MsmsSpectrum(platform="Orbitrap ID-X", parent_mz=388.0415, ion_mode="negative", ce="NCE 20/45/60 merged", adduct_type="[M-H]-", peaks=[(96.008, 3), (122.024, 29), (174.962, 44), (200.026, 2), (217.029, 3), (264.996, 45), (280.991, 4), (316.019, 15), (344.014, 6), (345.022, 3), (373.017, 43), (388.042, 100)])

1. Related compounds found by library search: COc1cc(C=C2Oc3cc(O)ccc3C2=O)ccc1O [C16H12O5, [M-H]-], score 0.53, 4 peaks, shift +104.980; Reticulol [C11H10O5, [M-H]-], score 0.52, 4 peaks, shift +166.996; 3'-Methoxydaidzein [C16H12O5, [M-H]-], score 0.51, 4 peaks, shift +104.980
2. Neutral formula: C19H16ClNO4S
3. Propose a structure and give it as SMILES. COc1ccc(Oc2ccc(NS(=O)(=O)c3ccc(Cl)cc3)cc2)cc1
4. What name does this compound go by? 4-chloro-N-[4-(4-methoxyphenoxy)phenyl]benzenesulfonamide
